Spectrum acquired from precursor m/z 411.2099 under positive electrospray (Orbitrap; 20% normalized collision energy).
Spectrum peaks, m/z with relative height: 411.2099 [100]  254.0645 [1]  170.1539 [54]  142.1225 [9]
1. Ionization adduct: [M+H]+
2. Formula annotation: C24H30N2O2S
3. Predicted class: Phenothiazines
4. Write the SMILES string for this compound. CC(=O)c1ccc2c(c1)N(CCCN1CCC(CCO)CC1)c1ccccc1S2
5. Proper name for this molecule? Piperacetazine
